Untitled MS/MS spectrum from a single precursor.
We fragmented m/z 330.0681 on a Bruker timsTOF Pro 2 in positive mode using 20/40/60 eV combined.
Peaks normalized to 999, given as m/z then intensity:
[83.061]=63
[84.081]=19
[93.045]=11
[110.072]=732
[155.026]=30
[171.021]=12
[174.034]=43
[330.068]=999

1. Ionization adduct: [M+H]+
2. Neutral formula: C13H16ClN3O3S
3. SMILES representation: COc1cc(C)c(S(=O)(=O)Nc2cc(C)nn2C)cc1Cl
